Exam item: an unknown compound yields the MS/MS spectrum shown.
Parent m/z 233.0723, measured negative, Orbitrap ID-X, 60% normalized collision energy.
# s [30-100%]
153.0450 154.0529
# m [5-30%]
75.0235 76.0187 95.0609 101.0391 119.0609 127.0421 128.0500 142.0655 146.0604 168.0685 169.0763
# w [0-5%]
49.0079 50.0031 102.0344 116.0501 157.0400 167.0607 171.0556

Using [M-H]-, the arithmetic 233.0723 + 1.0073 gives 234.0796 Da for M.
6 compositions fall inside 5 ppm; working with C12H11FN2O2 (-3.8 ppm; RDBE 8).
Peak-by-peak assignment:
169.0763 C11H9N2-, loss of CHFO2
168.0685 C11H8N2-, loss of CH2FO2
154.0529 C10H6N2-, loss of C2H4FO2
153.0450 C10H5N2-, loss of C2H5FO2
95.0609 C5H7N2-, loss of C7H3FO2
76.0187 C5H2N-, loss of C7H8FNO2
75.0235 C6H3-, loss of C6H7FN2O2
Bond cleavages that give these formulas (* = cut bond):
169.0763 *c1ccc(-n2nc(C)cc2C)c(*)c1
168.0685 *c1ccc(-n2nc(C)cc2C)c(*)c1
95.0609 *n1nc(C)cc1C
Conclusion: 4-(3,5-dimethyl-1H-pyrazol-1-yl)-3-fluorobenzoic acid, C12H11FN2O2, Cc1cc(C)n(-c2ccc(C(=O)O)cc2F)n1.
